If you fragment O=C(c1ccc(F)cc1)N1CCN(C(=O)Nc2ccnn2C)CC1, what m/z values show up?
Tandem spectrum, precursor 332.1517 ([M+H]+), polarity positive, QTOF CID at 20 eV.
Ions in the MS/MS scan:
s [over 30%]:
124.0508 [C5H6N3O+] 209.1086 [C11H14FN2O+]
m [5 to 30%]:
123.0244 [C7H4FO+] 332.1524 [C16H19FN5O2+]
w [up to 5%]:
166.0669 [C9H9FNO+] 235.0865
